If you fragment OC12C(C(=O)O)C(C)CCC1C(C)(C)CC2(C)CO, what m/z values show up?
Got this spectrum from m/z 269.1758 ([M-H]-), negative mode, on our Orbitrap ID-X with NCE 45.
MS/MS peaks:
>30%: 239.164 [C14H23O3-],179.144 [C12H19O-] | 5-30%: 195.175 [C13H23O-],151.113 [C10H15O-] | <5%: 269.175 [C15H25O4-]
